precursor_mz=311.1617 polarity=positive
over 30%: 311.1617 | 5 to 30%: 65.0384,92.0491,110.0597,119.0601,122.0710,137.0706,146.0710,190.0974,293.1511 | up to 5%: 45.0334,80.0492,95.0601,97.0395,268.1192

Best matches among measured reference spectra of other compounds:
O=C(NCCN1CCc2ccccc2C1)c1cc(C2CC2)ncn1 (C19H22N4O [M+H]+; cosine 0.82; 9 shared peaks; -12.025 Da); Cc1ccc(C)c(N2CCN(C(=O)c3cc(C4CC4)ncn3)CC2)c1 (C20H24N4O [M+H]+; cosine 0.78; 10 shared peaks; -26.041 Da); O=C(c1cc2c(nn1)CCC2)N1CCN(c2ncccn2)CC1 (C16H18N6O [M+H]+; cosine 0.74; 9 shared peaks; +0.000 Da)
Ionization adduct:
[M+H]+
Formula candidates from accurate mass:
C16H18N6O (+0.7 ppm), C12H23FN2O6 (+1.3 ppm), C21H20F2 (+3.6 ppm), C15H31ClS2 (-3.7 ppm), C14H23N4O2P (-4.6 ppm); 17 CHNOPSFCl formulas within 5 ppm
What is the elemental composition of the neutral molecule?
C16H18N6O
What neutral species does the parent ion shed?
H2O (water) to 293.1511
Functional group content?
amide; piperazine; pyrimidine
Which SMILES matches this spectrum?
O=C(c1cc(C2CC2)ncn1)N1CCN(c2ncccn2)CC1
Which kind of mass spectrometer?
Orbitrap ID-X, MSn scans merged into one pseudo-MS2
CE:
stepped or merged NCE 15/20/40/45/60
